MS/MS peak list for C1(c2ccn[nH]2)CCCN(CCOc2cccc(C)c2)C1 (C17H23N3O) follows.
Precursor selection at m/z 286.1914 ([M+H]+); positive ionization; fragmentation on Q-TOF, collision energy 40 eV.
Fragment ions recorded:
[81.0448, 65] C4H5N2+
[96.0810, 89] C6H10N+
[107.0605, 27] C6H7N2+
[119.0610, 29] C7H7N2+
[120.0687, 95] C7H8N2+
[134.0842, 26] C8H10N2+
[135.0923, 89] C8H11N2+
[178.1345, 100] C10H16N3+
